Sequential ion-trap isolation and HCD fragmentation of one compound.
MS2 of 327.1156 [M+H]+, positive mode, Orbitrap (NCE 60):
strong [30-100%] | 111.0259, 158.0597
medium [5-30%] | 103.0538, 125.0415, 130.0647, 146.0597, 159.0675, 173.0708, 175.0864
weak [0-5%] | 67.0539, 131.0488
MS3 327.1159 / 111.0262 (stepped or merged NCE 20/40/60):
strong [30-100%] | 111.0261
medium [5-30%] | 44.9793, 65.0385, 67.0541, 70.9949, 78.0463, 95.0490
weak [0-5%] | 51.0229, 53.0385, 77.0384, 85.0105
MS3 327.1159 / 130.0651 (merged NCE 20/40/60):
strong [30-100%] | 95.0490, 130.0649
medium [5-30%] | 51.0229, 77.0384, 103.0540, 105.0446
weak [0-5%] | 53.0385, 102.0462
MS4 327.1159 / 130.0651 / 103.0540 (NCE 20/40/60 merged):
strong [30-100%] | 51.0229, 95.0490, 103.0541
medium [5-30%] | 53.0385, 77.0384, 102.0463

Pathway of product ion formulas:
C18H19N2O2S+, minus C12H12N2O2 gives C6H7S+
C18H19N2O2S+, minus C9H11NO2S gives C9H8N+, minus CHN gives C8H7+
{"formula": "C18H18N2O2S", "smiles": "Cc1ccsc1CCC(=O)NCc1cncc(-c2ccoc2)c1"}
